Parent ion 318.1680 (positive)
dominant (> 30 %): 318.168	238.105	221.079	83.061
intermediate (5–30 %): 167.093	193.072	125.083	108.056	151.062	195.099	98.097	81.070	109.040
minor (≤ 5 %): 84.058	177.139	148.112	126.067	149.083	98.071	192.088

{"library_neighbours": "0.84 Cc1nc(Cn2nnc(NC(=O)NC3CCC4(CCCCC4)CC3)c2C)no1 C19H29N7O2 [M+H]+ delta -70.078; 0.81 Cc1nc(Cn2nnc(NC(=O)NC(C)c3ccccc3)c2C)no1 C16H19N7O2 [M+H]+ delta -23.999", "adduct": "[M+H]+", "neutral_mass": "317.1600", "candidate_formulas": "C14H19N7O2 (+2.2 ppm), C14H27N3OS2 (+3.7 ppm), C10H25ClFN5O3 (-7.2 ppm); 31 CHNOPSFCl formulas within 10 ppm", "formula": "C14H19N7O2", "name": "1-(cyclohex-3-en-1-yl)-3-{5-methyl-1-[(5-methyl-1,2,4-oxadiazol-3-yl)methyl]-1H-1,2,3-triazol-4-yl}urea", "smiles": "Cc1nc(Cn2nnc(NC(=O)NC3CC=CCC3)c2C)no1", "instrument": "Bruker timsTOF Pro 2", "collision_energy": "20 eV", "ccs": "182.5"}
